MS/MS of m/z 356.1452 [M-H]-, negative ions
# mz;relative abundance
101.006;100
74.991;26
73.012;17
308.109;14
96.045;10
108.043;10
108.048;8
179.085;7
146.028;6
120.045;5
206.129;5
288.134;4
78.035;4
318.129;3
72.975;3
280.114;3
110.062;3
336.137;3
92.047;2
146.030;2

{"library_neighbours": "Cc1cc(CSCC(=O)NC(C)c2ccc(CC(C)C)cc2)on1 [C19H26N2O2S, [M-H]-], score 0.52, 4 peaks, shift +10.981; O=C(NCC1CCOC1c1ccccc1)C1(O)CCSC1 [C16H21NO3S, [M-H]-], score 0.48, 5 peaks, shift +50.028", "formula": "C16H24FN3O3S", "smiles": "Cc1nc(CN2CC(F)CC2CNC(=O)C2(O)CCSC2)oc1C", "instrument": "Bruker timsTOF Pro 2", "collision_energy": "40 eV", "ccs": "189.2"}
